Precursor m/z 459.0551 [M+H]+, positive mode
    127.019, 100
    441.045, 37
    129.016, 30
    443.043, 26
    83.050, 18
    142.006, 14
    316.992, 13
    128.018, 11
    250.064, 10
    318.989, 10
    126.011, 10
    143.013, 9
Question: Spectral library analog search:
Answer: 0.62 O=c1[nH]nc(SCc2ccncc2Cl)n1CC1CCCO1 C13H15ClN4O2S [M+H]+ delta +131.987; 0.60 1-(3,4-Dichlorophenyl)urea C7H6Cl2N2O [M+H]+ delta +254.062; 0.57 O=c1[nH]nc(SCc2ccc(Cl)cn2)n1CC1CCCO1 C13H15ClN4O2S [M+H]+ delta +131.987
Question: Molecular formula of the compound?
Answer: C19H20Cl2N2O5S
Question: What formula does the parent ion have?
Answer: C19H21Cl2N2O5S+
Question: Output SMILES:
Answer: CC(C)(CC(=O)O)CC(=O)Nc1ccc(Cl)c(S(=O)(=O)Nc2cccc(Cl)c2)c1
Question: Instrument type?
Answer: Bruker timsTOF Pro 2
Question: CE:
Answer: 20/40/60 eV combined
Question: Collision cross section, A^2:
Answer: 200.7
